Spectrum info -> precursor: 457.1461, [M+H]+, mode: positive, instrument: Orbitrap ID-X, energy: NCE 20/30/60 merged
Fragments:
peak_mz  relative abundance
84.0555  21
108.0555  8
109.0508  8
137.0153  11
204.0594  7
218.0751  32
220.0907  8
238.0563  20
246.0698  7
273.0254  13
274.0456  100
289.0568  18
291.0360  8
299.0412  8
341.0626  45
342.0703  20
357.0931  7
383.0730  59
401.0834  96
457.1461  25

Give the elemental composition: C23H25ClN4O2S
Write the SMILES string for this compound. Cc1c(C)sc2c1C(c1ccc(Cl)cc1)=NC(CC(=O)OC(C)(C)C)c1nnc(C)n1-2
